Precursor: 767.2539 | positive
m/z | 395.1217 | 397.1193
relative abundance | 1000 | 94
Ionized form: [2M+Na]+. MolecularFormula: C17H22F2N2O3S. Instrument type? Bruker timsTOF Pro 2. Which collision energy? 20 eV. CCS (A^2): 262.1.
